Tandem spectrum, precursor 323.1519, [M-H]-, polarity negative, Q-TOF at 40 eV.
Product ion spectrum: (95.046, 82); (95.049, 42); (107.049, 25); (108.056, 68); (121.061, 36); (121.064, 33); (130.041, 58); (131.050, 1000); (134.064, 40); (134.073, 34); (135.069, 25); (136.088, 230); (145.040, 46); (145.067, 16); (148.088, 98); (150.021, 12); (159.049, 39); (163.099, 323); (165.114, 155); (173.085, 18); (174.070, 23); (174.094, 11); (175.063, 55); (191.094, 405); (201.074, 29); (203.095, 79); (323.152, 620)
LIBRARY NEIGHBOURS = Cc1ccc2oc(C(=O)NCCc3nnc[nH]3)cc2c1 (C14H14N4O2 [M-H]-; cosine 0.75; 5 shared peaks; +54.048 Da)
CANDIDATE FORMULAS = C18H20N4O2 (+1.7 ppm), C14H25FO7 (+2.3 ppm), C10H25ClN8S (-6.1 ppm), C16H19F3N4 (+9.2 ppm); 34 CHNOPSFCl formulas within 10 ppm
FORMULA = C18H20N4O2
SMILES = Cc1nc(C2CCCN(C(=O)c3cc4c(C)cccc4o3)C2)n[nH]1
NAME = 1-(4-methyl-1-benzofuran-2-carbonyl)-3-(5-methyl-1H-1,2,4-triazol-3-yl)piperidine
